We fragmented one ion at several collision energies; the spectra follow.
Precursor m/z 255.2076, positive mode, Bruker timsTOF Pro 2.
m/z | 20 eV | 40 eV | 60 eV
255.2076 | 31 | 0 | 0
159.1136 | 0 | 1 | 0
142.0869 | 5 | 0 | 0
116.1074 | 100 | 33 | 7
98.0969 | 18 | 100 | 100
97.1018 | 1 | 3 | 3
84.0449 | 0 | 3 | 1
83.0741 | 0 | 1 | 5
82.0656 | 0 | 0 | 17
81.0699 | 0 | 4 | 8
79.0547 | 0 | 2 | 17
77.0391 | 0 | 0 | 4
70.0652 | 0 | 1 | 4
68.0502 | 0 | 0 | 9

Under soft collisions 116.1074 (C6H14NO+) leads; under hard collisions 98.0969 (C6H12N+) leads.
1. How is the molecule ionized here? [M+H]+
2. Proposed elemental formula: C14H26N2O2
3. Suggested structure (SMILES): CC1CN(C(=O)NCC2(C)CCCC2)CC(C)O1
